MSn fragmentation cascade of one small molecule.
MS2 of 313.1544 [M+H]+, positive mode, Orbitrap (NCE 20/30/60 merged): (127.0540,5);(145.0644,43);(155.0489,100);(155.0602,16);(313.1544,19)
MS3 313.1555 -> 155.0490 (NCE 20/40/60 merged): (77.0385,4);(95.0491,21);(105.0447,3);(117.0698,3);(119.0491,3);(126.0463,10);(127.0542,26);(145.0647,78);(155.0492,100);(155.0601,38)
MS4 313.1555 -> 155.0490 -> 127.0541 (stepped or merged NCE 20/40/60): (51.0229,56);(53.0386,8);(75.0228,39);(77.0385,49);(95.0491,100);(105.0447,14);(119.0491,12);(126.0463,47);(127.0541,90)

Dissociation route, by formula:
C18H21N2O3+ -(C7H14N2O2)-> C11H7O+ -(CO)-> C10H7+
So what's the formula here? C18H20N2O3. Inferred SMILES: O=C(O)CCN1CCN(C(=O)c2cccc3ccccc23)CC1.
